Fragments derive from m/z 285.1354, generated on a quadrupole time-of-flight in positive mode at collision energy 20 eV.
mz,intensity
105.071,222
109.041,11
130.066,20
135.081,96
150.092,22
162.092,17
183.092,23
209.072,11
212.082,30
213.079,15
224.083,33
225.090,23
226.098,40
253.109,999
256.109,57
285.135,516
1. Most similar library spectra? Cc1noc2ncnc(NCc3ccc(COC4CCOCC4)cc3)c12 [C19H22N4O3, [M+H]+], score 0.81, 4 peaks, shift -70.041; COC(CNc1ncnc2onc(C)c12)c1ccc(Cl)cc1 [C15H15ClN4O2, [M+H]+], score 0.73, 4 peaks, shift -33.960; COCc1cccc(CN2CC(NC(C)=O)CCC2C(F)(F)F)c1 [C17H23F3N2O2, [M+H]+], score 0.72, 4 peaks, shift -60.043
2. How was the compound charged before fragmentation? [M+H]+
3. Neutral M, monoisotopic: 284.1273
4. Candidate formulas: C15H16N4O2 (+2.8 ppm), C15H24OS2 (+4.5 ppm), C12H20N4O2S (-9.1 ppm), C8H21FN6S2 (+9.9 ppm); 26 CHNOPSFCl formulas within 10 ppm
5. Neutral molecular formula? C15H16N4O2
6. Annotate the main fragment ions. 253.109 C14H13N4O+, 135.081 C9H11O+, 105.071 C8H9+
7. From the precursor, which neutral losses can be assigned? CH4O (methanol) to 253.109
8. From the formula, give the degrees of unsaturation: 10
9. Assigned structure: COCc1cccc(CNc2ncnc3onc(C)c23)c1
